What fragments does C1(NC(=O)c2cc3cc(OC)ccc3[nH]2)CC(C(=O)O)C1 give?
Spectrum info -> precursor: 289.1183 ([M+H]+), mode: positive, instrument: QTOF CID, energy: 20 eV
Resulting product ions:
  (98.059 10) [C5H8NO+]
  (149.080 6)
  (174.055 100) [C10H8NO2+]
  (271.108 10) [C15H15N2O3+]
CCS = 169.9
